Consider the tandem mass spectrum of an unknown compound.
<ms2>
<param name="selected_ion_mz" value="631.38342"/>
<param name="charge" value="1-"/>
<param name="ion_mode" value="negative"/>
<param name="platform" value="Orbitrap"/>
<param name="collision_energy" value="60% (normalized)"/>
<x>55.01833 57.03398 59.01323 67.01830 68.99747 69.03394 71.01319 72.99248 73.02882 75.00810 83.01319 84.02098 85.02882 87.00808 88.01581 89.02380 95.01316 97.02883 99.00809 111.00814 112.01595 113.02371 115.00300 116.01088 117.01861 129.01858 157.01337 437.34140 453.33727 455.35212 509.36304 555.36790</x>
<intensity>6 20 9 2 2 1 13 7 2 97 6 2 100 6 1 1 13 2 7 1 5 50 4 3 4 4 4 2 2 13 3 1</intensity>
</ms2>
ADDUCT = [M-H]-
FORMULA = C36H56O9
CLASS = Terpene glycosides
GROUPS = carboxylic acid; alcohol; glycoside
NAME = Calenduloside E
SMILES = C1(OC2OC(C(=O)O)C(O)C(O)C2O)CCC2(C)C(CCC3(C)C2CC=C2C4CC(C)(C)CCC4(C(=O)O)CCC23C)C1(C)C
REPORTED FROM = Hedera taurica, Aralia elata, among others
